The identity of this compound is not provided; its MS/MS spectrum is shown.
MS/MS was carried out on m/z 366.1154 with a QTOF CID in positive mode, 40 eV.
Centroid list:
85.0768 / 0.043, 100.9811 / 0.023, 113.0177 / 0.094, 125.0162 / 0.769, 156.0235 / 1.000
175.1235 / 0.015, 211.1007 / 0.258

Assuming [M+H]+, what neutral mass results? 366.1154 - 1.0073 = 365.1081 Da.
Elemental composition C16H20ClN5OS (+1.1 ppm, RDBE 9), picked from 105 formulas within 10 ppm.
Which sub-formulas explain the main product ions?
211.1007 C9H15N4S+, loss of C7H6ClNO
156.0235 C5H6N3OS+, loss of C11H15ClN2
113.0177 C4H5N2S+, loss of C12H16ClN3O
85.0768 C4H9N2+, loss of C12H12ClN3OS
This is 4-[(4-chlorophenyl)methyl]-N-(5-ethyl-1,3,4-thiadiazol-2-yl)piperazine-1-carboxamide (C16H20ClN5OS): CCc1nnc(NC(=O)N2CCN(Cc3ccc(Cl)cc3)CC2)s1
